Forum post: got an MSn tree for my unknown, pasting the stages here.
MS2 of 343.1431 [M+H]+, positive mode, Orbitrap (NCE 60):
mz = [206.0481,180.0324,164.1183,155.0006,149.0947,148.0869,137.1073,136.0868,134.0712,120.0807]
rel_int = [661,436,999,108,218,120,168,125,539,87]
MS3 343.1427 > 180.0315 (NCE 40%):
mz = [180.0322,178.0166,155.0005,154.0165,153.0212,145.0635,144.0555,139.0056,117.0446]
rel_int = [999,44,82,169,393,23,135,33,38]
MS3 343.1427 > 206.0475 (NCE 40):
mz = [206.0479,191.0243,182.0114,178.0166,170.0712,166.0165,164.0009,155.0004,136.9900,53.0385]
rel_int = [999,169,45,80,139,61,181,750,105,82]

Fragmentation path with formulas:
C17H20ClN6+ -(C9H13N3)-> C8H7ClN3+
C17H20ClN6+ -(C7H11N3)-> C10H9ClN3+
Question: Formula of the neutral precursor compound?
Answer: C17H19ClN6
Question: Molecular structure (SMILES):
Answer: CCc1c(C)ncnc1N1CCN(c2ncc(C#N)cc2Cl)CC1
